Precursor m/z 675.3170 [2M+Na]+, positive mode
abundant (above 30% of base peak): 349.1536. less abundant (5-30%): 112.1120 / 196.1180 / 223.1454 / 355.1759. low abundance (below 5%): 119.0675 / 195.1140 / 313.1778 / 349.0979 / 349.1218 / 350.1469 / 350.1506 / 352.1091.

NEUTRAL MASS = 326.1630
FORMULA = C19H22N2O3
SMILES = CN(C)C(=O)c1ccc(NC(=O)Cc2ccccc2C)c(OC)c1
INSTRUMENT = Bruker timsTOF Pro 2
COLLISION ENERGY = 60 eV
CCS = 259.3
